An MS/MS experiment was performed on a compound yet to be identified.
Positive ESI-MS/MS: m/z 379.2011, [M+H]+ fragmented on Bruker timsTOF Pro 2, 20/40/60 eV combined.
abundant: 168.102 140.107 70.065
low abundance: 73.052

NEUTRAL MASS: 378.1943
DIAGNOSTIC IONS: 70.065 = pyrrolinium (proline/pyrrolidine immonium)
FORMULA: C23H26N2O3
RDBE: 12
SMILES: CCCC(=O)N1CCCC1C(=O)Nc1cccc(-c2ccc3c(c2)CCO3)c1
